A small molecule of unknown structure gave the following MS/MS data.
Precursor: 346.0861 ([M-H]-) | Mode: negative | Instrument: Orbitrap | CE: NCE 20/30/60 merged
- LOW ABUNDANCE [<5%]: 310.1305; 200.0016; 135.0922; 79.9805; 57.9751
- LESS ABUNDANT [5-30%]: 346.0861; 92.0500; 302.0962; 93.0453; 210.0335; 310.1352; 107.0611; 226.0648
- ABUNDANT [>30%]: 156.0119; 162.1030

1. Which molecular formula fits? C16H17N3O4S
2. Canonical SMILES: Cc1ncc2c(n1)CCC(NS(=O)(=O)c1cccc(C(=O)O)c1)C2
